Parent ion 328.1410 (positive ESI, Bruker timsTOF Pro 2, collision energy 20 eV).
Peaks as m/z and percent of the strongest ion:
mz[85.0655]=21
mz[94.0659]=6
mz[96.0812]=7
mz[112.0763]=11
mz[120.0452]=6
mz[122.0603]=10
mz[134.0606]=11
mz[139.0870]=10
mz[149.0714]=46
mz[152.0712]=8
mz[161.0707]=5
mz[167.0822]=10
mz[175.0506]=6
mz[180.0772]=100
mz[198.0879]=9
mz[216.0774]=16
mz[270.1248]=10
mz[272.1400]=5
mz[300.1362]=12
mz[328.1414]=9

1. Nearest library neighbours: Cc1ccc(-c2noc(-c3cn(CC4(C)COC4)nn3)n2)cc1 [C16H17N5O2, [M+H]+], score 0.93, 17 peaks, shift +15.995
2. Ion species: [M+H]+
3. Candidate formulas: C13H26FNO3S2 (-0.3 ppm), C9H23ClN7O2P (-0.7 ppm), C16H17N5O3 (+1.8 ppm), C15H21NO7 (+5.9 ppm), C14H16F3N5O (+9.3 ppm); 40 CHNOPSFCl formulas within 10 ppm
4. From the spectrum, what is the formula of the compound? C16H17N5O3
5. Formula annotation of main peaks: 175.0506 C9H7N2O2+; 149.0714 C8H9N2O+; 85.0655 C5H9O+
6. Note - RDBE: 11
7. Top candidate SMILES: COc1ccccc1-c1noc(-c2cn(CC3(C)COC3)nn2)n1
